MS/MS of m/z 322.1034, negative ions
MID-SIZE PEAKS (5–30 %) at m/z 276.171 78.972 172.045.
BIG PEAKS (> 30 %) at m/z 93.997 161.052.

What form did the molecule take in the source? [M-H]-. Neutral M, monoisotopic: 323.1104. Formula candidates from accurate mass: C9H18ClN7O4 (-0.6 ppm), C15H18FN3O2S (+0.9 ppm), C8H18FN9S2 (-1.2 ppm), C10H21N5O3S2 (+6.5 ppm), C13H17F4N3S (+8.5 ppm); 53 CHNOPSFCl formulas within 10 ppm. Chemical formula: C15H18FN3O2S. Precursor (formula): C15H17FN3O2S-. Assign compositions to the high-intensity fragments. 161.052 C9H6FN2-, 93.997 CH4NO2S-, 78.972 HNO2S-. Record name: N-[1-(7-fluoroquinolin-4-yl)piperidin-3-yl]methanesulfonamide. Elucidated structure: c1cc(N2CCCC(NS(C)(=O)=O)C2)c2ccc(F)cc2n1. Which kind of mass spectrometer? Bruker timsTOF Pro 2. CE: 40 eV. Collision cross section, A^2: 195.5.
